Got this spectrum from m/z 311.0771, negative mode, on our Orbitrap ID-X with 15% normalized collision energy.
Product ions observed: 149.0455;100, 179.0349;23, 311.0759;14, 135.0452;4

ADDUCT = [M-H]-
CANDIDATE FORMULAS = C16H13FN4S (-0.4 ppm), C14H16O8 (-0.5 ppm), C9H16F4O7 (+3.7 ppm), C13H20ClF2O2P (-4.4 ppm); 30 CHNOPSFCl formulas within 5 ppm
FORMULA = C14H16O8
FRAGMENTS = 179.0349 C9H7O4-; 149.0455 C5H9O5-; 135.0452 C8H7O2-
DIAGNOSTIC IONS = 179.0349 = caffeate
CLASS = Cinnamic acids and derivatives / Hydroxycinnamic acids and derivatives
NP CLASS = Shikimates and Phenylpropanoids / Phenylpropanoids (C6-C3)
SMILES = CC(O)(C(=O)O)C(O)COC(=O)C=Cc1ccc(O)c(O)c1
NAME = 4-[(E)-3-(3,4-dihydroxyphenyl)prop-2-enoyl]oxy-2,3-dihydroxy-2-methylbutanoic acid
REPORTED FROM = Bidens pilosa
